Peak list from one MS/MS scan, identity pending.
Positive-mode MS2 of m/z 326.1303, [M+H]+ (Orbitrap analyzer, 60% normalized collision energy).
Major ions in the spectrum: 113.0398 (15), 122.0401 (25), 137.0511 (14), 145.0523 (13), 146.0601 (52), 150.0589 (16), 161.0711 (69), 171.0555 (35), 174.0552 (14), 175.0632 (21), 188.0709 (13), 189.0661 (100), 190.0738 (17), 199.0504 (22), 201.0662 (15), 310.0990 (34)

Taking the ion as [M+H]+, the neutral mass is 326.1303 - 1.0073 = 325.1230 Da.
Formula: C18H16FN3O2, +1.1 ppm, RDBE 12 (one of 24 candidates at 5 ppm).
The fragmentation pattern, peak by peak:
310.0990 C17H13FN3O2+, loss of CH4
201.0662 C11H9N2O2+, loss of C7H8FN
199.0504 C11H7N2O2+, loss of C7H10FN
171.0555 C10H7N2O+, loss of C8H10FNO
Verdict: COc1cc2c(cc1OC)-c1[nH]nc(Nc3cccc(F)c3)c1C2 (formula C18H16FN3O2).
Compound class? Anisoles
